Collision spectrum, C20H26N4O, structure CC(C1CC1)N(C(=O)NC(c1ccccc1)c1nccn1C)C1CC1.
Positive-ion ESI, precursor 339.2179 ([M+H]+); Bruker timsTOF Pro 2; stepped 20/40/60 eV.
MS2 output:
large (over 30%): 171.0927 [C11H11N2+], 214.0991 [C12H12N3O+]
medium (5 to 30%): 103.0548, 130.0657, 170.0844 [C11H10N2+]
small (up to 5%): 144.0811, 156.0685 [C10H8N2+]
CCS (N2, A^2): 181.8
